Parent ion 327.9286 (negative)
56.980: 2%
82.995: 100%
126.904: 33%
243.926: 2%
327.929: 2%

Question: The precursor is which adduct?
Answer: [M-H]-
Question: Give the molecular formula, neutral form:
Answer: C11H8INOS
Question: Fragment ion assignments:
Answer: 82.995 C4H3S-
Question: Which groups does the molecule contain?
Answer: amide, benzene ring, thiophene
Question: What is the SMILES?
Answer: O=C(Nc1ccc(I)cc1)c1cccs1
Question: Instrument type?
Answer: Orbitrap ID-X
Question: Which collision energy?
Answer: NCE 45
